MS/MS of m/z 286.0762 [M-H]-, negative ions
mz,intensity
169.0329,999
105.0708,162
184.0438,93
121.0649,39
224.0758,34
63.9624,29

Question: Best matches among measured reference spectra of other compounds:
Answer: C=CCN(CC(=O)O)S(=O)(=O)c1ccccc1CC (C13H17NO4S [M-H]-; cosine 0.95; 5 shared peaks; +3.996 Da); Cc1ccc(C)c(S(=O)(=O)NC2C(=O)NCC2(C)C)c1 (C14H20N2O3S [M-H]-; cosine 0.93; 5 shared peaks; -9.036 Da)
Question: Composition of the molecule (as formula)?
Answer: C12H17NO5S
Question: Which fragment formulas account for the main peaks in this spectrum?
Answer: 184.0438 C8H10NO2S-; 169.0329 C8H9O2S-; 105.0708 C8H9-
Question: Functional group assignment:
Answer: carboxylic acid; alcohol; sulfonamide; benzene ring
Question: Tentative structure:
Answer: CCc1ccccc1S(=O)(=O)NC(C(=O)O)C(C)O
Question: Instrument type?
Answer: Bruker timsTOF Pro 2
Question: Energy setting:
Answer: 40 eV
Question: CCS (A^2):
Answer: 160.4
